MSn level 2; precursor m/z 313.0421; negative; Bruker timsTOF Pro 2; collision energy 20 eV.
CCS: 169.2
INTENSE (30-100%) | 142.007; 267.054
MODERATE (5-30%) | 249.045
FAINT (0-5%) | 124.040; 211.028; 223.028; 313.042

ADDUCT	[M-H]-
NEUTRAL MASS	314.0492
PRECURSOR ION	C13H14ClN2O3S-
FRAGMENTS	267.054 C12H12ClN2O3-, 249.045 C12H10ClN2O2-, 142.007 C6H5ClNO-
FORMULA	C13H15ClN2O3S
RDBE	7
GROUPS	amide, phenol, thioether, benzene ring, aryl chloride
NAME	N-(5-chloro-2-hydroxyphenyl)-3-propanoyl-1,3-thiazolidine-4-carboxamide
SMILES	CCC(=O)N1CSCC1C(=O)Nc1cc(Cl)ccc1O
